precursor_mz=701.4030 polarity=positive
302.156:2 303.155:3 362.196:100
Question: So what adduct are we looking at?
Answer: [2M+Na]+
Question: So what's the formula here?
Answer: C19H25N5O
Question: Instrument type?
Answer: Bruker timsTOF Pro 2
Question: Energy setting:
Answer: 20 eV
Question: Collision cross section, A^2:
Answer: 274.4
